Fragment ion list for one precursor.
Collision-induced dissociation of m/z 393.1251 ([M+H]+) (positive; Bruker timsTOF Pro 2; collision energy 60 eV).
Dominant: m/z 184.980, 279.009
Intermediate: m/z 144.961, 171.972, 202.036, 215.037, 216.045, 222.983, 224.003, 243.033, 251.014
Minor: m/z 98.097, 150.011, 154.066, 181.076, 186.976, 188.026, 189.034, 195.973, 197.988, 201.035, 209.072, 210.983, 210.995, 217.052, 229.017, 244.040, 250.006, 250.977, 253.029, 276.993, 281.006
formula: C19H22Cl2N4O
smiles: CC1(CN)CCN(C(=O)c2nn(-c3ccc(Cl)cc3Cl)c3c2CCC3)C1
